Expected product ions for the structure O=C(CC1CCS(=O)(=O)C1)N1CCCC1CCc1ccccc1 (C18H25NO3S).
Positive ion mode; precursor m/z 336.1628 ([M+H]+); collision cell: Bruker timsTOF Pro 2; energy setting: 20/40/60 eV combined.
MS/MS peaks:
67.055 , 24; 69.071 , 22; 70.066 , 29
83.073 , 33; 84.045 , 31; 91.055 , 298
96.044 , 23; 115.055 , 30; 117.070 , 187
131.086 , 36; 133.032 , 183; 138.092 , 56
139.100 , 48; 161.027 , 195; 166.123 , 43
167.131 , 108; 176.144 , 313; 242.154 , 466
270.186 , 63; 336.164 , 999
CCS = 175.4
